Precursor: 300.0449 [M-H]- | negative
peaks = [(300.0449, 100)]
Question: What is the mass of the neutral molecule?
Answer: 301.0521
Question: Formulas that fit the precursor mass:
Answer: C14H11N3O3S (+0.2 ppm), C8H17Cl2N5OS (-3.0 ppm), C11H12FN3O4S (-3.6 ppm); 27 CHNOPSFCl formulas within 5 ppm
Question: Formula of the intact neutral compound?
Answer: C14H11N3O3S
Question: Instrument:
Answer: Orbitrap ID-X
Question: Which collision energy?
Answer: NCE 20%
